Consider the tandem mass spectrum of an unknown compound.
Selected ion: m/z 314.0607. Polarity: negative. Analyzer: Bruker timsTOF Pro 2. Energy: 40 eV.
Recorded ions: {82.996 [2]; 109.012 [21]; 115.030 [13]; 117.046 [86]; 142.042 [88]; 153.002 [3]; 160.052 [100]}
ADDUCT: [M-H]-
FORMULA: C15H13N3O3S
GROUPS: carboxylic acid, amide, benzene ring, thiophene, pyrazole
SMILES: c1ccc(C(CC(=O)O)NC(=O)c2cccc3cn[nH]c23)s1
NAME: 3-[(1H-indazol-7-yl)formamido]-3-(thiophen-2-yl)propanoic acid
